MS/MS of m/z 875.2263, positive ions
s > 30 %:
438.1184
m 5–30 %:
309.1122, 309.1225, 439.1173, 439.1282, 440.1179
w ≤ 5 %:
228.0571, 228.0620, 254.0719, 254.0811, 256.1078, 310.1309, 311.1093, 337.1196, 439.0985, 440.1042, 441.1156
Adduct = [2M+H]+
Formula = C20H19N7OS2
Smiles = O=C(CN1CCN(c2ncnc3sc(-c4ccccc4)cc23)CC1)Nc1nncs1
Instrument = Bruker timsTOF Pro 2
Collision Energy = stepped 20/40/60 eV
Ccs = 281.6
